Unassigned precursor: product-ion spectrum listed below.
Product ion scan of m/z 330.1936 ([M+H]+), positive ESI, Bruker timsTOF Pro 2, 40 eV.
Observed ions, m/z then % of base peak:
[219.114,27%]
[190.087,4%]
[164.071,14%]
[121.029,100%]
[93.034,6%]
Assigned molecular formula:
C17H23N5O2
Structure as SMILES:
CCn1c(C)nnc1CN1CCN(C(=O)c2cccc(O)c2)CC1
